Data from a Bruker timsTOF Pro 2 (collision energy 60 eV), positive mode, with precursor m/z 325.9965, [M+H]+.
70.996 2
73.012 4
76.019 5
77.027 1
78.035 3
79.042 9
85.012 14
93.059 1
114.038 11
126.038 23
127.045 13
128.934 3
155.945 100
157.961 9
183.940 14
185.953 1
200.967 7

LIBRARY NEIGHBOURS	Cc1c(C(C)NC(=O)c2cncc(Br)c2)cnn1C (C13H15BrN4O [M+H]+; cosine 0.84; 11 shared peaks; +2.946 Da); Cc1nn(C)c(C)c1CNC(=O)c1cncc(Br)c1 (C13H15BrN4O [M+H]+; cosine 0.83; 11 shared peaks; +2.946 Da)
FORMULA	C12H12BrN3OS
FRAGMENTS	183.940 C6H3BrNO+; 155.945 C5H3BrN+; 127.045 C6H9NS+; 126.038 C6H8NS+; 114.038 C5H8NS+
GROUPS	amide; pyridine; thiazole; aryl bromide
SMILES	c1(C(=O)NCc2sc(C)nc2C)cncc(Br)c1
